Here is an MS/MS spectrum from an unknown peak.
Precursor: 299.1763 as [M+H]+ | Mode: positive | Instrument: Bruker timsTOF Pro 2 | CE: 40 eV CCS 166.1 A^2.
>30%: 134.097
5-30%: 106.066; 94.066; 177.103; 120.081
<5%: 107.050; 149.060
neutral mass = 298.1681
precursor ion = C18H23N2O2+
fragments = 177.103 C10H13N2O+; 134.097 C9H12N+; 120.081 C8H10N+; 94.066 C6H8N+
formula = C18H22N2O2
rdbe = 9
groups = amide; benzene ring; pyridine
smiles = C(COc1ccccc1)C(=O)NC(C)(C)c1ccc(C)nc1
